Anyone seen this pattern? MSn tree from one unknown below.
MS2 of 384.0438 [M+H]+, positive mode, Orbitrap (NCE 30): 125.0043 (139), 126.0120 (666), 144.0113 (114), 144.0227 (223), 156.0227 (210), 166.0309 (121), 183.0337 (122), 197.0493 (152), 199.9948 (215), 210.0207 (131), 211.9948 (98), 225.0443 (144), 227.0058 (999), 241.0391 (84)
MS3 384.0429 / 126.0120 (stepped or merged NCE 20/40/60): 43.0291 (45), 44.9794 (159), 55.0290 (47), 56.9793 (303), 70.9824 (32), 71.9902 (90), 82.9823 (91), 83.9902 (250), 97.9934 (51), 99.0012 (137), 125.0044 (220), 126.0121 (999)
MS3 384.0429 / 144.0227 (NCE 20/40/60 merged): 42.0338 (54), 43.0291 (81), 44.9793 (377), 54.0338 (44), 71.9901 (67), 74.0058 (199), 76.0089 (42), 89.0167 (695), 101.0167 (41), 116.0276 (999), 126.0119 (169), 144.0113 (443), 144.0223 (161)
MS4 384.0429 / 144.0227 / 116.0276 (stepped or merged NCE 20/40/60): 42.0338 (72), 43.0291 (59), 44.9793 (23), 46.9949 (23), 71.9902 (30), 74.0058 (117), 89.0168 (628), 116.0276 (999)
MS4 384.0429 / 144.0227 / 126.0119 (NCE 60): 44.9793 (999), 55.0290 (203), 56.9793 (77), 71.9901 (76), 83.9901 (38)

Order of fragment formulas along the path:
C13H14N5O5S2+, minus C9H10N2O5S gives C4H4N3S+
C13H14N5O5S2+, minus C9H8N2O4S gives C4H6N3OS+, minus CO gives C3H6N3S+
C13H14N5O5S2+, minus C9H8N2O4S gives C4H6N3OS+, minus H2O gives C4H4N3S+
- Elemental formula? C13H13N5O5S2
- SMILES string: CON=C(C(=O)NC1C(=O)N2C(C(=O)O)=CCSC12)c1csc(N)n1
- Known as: ceftizoxime
